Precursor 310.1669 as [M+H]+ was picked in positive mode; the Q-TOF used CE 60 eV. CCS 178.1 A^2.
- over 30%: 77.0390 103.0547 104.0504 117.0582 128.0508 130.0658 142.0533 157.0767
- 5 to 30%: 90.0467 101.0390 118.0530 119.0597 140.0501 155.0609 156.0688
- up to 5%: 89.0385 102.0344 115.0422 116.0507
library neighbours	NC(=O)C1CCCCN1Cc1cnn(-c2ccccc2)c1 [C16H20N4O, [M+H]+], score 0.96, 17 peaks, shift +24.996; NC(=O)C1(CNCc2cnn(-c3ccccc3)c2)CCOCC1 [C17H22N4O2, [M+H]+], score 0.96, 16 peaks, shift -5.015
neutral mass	309.1590
candidate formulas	C14H28FNOS2 (0.0 ppm), C17H19N5O (+2.1 ppm), C14H25F2NO2S (+7.2 ppm); 22 CHNOPSFCl formulas within 10 ppm
formula	C17H19N5O
fragments	157.0767 C10H9N2+; 128.0508 C9H6N+; 77.0390 C6H5+
smiles	C(NC1CC(O)C1n1cccn1)c1cnn(-c2ccccc2)c1
name	(1R,2R,3S)-3-{[(1-phenyl-1H-pyrazol-4-yl)methyl]amino}-2-(1H-pyrazol-1-yl)cyclobutan-1-ol
